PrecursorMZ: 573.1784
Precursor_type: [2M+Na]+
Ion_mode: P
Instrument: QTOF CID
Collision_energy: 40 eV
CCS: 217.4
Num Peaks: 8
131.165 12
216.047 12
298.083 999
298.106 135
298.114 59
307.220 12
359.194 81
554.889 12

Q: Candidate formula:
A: C10H17N3O4S
Q: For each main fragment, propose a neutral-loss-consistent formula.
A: 298.083 C10H17N3NaO4S+
